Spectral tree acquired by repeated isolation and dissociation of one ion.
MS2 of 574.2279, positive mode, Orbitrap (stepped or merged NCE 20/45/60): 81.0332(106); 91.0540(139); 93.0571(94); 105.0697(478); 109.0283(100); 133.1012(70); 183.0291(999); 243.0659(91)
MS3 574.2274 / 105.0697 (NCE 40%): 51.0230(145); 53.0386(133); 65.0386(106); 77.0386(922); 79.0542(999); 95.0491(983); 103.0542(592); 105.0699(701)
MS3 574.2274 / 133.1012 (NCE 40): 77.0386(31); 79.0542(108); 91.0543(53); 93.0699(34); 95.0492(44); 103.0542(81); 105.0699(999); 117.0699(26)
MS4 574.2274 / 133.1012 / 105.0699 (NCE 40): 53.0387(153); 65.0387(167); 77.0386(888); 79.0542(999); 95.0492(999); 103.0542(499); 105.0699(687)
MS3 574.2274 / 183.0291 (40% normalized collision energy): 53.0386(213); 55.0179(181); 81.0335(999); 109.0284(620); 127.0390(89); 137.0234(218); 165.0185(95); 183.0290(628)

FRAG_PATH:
C33H36NO6S+, minus C25H27NO6S gives C8H9+
C33H36NO6S+, minus C23H23NO6S gives C10H13+, minus C2H4 gives C8H9+
Q: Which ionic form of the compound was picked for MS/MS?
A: [M+H]+
Q: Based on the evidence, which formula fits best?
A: C33H35NO6S
Q: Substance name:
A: TW-37
Q: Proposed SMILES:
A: CC(C)c1ccccc1Cc1cc(C(=O)Nc2ccc(S(=O)(=O)c3ccccc3C(C)(C)C)cc2)c(O)c(O)c1O
